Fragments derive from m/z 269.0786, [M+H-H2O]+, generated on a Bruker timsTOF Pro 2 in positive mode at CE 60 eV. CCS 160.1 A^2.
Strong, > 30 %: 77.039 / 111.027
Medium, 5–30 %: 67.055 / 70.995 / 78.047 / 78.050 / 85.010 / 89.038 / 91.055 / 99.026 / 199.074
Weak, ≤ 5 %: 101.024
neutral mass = 286.0810
formula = C12H18N2O2S2
precursor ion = C12H17N2OS2+
fragments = 111.027 C6H7S+, 99.026 C5H7S+, 70.995 C3H3S+
smiles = Cc1ccsc1CNC(=O)NCC1(O)CCSC1
